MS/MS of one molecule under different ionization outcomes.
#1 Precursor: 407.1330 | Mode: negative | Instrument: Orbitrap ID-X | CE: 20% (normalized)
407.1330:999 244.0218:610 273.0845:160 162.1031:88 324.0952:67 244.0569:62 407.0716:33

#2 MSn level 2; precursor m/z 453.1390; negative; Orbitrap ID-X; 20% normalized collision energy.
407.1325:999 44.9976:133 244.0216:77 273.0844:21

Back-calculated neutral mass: 408.1403 from 407.1330 as [M-H]-, 408.1408 from 453.1390 as [M+HCOO]-.
{"formula": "C19H19F3N4O3", "fragments": "from the [M-H]- precursor, 162.1031 C9H12N3-", "smiles": "C1CN(c2ccccn2)CCN1C(=O)CNC(=O)c1ccc(OC(F)(F)F)cc1", "name": "N-{2-OXO-2-[4-(PYRIDIN-2-YL)PIPERAZIN-1-YL]ETHYL}-4-(TRIFLUOROMETHOXY)BENZAMIDE"}
